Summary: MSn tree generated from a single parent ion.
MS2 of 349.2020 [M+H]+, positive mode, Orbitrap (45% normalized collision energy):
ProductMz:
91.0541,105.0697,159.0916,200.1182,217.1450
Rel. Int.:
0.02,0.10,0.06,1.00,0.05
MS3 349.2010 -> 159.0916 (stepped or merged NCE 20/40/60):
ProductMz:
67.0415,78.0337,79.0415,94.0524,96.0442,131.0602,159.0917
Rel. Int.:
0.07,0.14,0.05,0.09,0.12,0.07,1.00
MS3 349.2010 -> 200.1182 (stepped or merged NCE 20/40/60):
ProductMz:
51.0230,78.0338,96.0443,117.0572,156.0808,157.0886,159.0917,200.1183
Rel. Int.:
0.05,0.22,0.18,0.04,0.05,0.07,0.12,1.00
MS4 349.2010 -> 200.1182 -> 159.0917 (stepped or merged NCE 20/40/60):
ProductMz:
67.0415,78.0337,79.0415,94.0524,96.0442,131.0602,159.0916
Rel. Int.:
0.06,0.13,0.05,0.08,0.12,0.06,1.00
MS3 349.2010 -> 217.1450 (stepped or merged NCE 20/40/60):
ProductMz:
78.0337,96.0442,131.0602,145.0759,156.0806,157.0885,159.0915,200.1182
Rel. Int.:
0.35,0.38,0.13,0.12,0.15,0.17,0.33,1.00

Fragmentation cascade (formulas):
C21H25N4O+ -(C9H11NO)-> C12H14N3+ -(C2H3N)-> C10H11N2+
C21H25N4O+ -(C9H8O)-> C12H17N4+
Question: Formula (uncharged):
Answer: C21H24N4O
Question: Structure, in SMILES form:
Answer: Cc1nn(-c2ccccn2)c(C)c1CCNC(=O)CCc1ccccc1
